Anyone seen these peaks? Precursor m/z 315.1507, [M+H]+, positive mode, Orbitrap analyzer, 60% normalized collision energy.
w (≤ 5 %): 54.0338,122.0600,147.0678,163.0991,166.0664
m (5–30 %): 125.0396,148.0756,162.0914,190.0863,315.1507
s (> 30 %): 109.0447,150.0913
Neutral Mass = 314.1431
Diagnostic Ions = 109.0447 = fluorobenzyl
Formula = C18H19FN2O2
Rdbe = 10
Groups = amide; benzene ring; pyridine; aryl fluoride
Smiles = O=C(COc1ccnc2c1CCCC2)NCc1ccccc1F
